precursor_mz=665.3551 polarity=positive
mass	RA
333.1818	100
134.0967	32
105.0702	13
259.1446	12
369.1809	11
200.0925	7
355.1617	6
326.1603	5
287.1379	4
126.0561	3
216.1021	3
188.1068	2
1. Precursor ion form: [2M+H]+
2. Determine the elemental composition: C18H24N2O4
3. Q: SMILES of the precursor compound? CCOC(=O)C(C)NC(=O)C1CC(=O)N(CCc2ccccc2)C1
4. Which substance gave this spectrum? ethyl 2-{[5-oxo-1-(2-phenylethyl)pyrrolidin-3-yl]formamido}propanoate
5. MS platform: Bruker timsTOF Pro 2
6. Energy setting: stepped 20/40/60 eV
7. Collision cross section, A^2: 257.6
